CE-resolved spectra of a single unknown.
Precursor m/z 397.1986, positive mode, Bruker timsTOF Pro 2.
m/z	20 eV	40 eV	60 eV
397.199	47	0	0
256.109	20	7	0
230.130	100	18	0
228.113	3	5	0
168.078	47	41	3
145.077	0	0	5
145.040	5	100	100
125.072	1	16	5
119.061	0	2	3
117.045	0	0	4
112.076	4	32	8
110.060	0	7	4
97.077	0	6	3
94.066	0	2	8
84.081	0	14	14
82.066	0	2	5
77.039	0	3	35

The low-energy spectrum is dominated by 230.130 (C13H16N3O+), the high-energy spectrum by 145.040 (C8H5N2O+).
What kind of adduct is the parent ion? [M+H]+
Product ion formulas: 256.109 C14H14N3O2+, 230.130 C13H16N3O+, 168.078 C7H10N3O2+, 145.040 C8H5N2O+, 125.072 C6H9N2O+, 112.076 C6H10NO+, 84.081 C5H10N+, 77.039 C6H5+
Identify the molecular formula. C20H24N6O3
What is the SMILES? Cc1noc(CCCNC(=O)N2CCC(c3nc(-c4ccccc4)no3)CC2)n1
